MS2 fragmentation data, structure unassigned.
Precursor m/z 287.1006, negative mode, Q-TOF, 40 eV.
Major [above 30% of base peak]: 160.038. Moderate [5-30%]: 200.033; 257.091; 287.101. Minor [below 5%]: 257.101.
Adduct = [M-H]-
Formula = C13H15F3N2O2
Smiles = O=C(CN1CCOCC1)Nc1cccc(C(F)(F)F)c1
